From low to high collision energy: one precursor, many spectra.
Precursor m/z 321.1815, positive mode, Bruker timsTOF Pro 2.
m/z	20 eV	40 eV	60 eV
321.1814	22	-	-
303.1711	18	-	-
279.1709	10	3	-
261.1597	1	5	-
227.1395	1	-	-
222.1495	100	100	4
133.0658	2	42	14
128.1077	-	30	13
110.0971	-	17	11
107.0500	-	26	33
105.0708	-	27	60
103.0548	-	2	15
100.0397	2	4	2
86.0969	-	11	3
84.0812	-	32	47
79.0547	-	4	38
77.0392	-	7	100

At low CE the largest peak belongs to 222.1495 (C13H20NO2+); by high CE, 77.0392 (C6H5+) is largest.
{"adduct": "[M+H]+", "fragments": "303.1711 C17H23N2O3+; 222.1495 C13H20NO2+; 133.0658 C9H9O+; 128.1077 C7H14NO+; 110.0971 C7H12N+; 107.0500 C7H7O+; 105.0708 C8H9+; 103.0548 C8H7+", "formula": "C17H24N2O4", "smiles": "c1(OCC2CN(C(=O)CNC(C)=O)CC(C)(C)O2)ccccc1"}
